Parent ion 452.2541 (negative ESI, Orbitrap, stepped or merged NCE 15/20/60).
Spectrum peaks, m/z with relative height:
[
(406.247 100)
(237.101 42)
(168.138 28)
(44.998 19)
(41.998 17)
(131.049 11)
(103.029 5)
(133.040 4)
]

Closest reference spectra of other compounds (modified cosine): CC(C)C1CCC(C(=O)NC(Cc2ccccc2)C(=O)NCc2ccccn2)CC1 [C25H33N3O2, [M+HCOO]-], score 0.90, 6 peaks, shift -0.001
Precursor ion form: [M+HCOO]-
Anyone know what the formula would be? C25H33N3O2
Annotated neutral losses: CH2O2 (formic acid from the adduct) to 406.247
Key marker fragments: 41.998 = cyanate
Canonical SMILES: c1ccncc1CNC(=O)C(Cc1ccccc1)NC(=O)C1CCC(C(C)C)CC1
